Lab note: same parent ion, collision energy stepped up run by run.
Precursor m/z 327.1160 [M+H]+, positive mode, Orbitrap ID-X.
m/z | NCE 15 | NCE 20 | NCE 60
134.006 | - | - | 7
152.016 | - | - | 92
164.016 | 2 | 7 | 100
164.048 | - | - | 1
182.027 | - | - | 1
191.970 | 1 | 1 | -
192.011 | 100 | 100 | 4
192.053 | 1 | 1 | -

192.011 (C9H6NO2S+) dominates at low energy and 164.016 (C8H6NOS+) at high energy.
Q: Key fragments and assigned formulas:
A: 192.011 C9H6NO2S+, 164.016 C8H6NOS+, 152.016 C7H6NOS+
Q: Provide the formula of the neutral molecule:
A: C18H18N2O2S
Q: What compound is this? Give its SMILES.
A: CC(C)c1cccc(NC(=O)Cn2ccc3sccc3c2=O)c1
Q: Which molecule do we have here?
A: 2-{4-OXO-4H,5H-THIENO[3,2-C]PYRIDIN-5-YL}-N-[3-(PROPAN-2-YL)PHENYL]ACETAMIDE
